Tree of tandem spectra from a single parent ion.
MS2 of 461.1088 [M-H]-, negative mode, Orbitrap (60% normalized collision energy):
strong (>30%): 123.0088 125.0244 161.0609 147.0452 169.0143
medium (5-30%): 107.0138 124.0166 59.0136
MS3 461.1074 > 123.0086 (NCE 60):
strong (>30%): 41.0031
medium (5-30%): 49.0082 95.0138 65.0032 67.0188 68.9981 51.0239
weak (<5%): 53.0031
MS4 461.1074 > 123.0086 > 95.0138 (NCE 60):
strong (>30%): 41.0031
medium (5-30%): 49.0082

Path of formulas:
C22H21O11- -(C16H18O8)-> C6H3O3- -(CO)-> C5H3O2-
Formula	C22H22O11
Class	Phenylpropanoids and polyketides / Tannins
Smiles	O=C(C=Cc1ccccc1)OCC1OC(OC(=O)c2cc(O)c(O)c(O)c2)C(O)C(O)C1O
Name	1-O-Galloyl-6-O-cinnamoylglucose
